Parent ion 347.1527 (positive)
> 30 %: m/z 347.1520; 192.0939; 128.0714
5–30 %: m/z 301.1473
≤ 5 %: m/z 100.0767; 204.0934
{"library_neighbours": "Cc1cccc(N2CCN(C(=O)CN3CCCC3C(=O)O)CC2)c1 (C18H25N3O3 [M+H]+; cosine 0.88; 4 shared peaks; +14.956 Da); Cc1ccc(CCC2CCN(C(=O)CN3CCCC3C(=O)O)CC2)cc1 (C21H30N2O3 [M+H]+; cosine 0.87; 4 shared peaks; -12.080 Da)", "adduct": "[M+H]+", "neutral_mass": "346.1441", "formula": "C17H19FN4O3", "groups": "carboxylic acid; amide; tertiary amine; benzene ring; pyrrolidine; pyrazole; aryl fluoride", "smiles": "N1(CC(=O)Nc2cc(C)nn2-c2ccc(F)cc2)CCCC1C(=O)O", "instrument": "Bruker timsTOF Pro 2", "collision_energy": "20 eV", "ccs": "176.4"}
